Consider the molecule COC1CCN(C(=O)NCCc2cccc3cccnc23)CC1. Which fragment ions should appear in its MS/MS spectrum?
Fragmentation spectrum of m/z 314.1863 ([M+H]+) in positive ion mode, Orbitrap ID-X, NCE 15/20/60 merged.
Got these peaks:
mz,intensity,formula
70.0649,5,C4H8N+
84.0806,6,C5H10N+
116.1068,37,C6H14NO+
156.0807,100,C11H10N+
199.0866,79,C12H11N2O+
314.1868,14,C18H24N3O2+
